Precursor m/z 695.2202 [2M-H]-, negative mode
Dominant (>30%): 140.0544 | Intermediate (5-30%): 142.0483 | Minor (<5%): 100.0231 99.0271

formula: C17H20N2O4S
precursor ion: C34H39N4O8S2-
fragments: 140.0544 C7H10NS-
smiles: COc1ccc(CNC(=O)Cc2csc(C(C)C)n2)cc1C(=O)O
instrument: Bruker timsTOF Pro 2
collision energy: 60 eV
ccs: 253.5
